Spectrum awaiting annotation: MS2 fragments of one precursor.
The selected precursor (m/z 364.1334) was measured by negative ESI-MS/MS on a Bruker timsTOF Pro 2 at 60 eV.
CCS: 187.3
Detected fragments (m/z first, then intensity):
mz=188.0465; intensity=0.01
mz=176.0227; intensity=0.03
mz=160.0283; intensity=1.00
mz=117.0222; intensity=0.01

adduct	[M-H]-
formula	C17H23N3O4S
smiles	CC(C1CCCCC1)N(C)S(=O)(=O)c1ccc2[nH]c(=O)[nH]c(=O)c2c1
